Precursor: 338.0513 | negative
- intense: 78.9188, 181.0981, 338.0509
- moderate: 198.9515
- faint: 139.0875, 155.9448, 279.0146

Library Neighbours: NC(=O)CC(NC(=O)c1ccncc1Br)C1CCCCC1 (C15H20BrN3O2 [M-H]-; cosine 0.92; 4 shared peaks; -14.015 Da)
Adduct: [M-H]-
Formula: C14H18BrN3O2
Fragments: 279.0146 C12H12BrN2O-, 198.9515 C6H4BrN2O-, 181.0981 C9H13N2O2-, 155.9448 C5H3BrN-, 78.9188 Br-
Smiles: NC(=O)CC1(NC(=O)c2ccncc2Br)CCCCC1
Instrument: Bruker timsTOF Pro 2
Collision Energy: 20/40/60 eV combined
Ccs: 166.4
